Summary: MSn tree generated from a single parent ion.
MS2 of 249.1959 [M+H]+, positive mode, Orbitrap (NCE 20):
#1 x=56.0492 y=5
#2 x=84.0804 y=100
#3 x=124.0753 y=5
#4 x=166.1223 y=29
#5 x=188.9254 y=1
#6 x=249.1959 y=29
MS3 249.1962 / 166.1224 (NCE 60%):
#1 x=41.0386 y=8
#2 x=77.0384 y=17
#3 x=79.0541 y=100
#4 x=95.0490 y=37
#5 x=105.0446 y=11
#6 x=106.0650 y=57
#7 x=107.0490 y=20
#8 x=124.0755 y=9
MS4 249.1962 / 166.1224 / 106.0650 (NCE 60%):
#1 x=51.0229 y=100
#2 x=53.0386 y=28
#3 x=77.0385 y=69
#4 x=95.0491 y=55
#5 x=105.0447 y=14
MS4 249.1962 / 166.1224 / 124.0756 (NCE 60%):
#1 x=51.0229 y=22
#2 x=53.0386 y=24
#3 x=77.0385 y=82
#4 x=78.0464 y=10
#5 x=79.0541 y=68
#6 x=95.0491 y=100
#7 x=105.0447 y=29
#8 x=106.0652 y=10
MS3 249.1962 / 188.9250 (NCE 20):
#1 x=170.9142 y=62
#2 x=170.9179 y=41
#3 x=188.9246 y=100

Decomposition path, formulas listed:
C15H25N2O+, minus C5H9N gives C10H16NO+, minus C3H8O gives C7H8N+
C15H25N2O+, minus C5H9N gives C10H16NO+, minus C3H6 gives C7H10NO+
1. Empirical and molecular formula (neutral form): C15H24N2O
2. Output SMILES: Cc1cc(N)c(OC(C)C)cc1C1CCNCC1
3. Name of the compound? 2-isopropoxy-5-methyl-4-(piperidin-4-yl)aniline
